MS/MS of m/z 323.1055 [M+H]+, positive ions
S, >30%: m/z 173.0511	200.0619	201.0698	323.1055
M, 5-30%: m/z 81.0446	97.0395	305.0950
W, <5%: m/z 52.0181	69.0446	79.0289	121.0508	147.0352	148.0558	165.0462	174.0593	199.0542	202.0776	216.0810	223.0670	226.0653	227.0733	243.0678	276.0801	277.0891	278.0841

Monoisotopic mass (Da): 322.0978. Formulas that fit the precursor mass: C16H11FN6O (+1.2 ppm), C15H24ClFS2 (-3.0 ppm), C23H14O2 (-3.6 ppm), C11H21ClF2O6 (-3.9 ppm); 36 CHNOPSFCl formulas within 5 ppm. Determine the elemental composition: C16H11FN6O. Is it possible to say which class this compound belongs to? Diazanaphthalenes / Benzodiazines. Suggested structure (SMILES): O=C(NNc1nc2cc(F)ccc2n2cccc12)c1cnccn1. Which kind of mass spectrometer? Orbitrap ID-X. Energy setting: merged NCE 20/45/60.
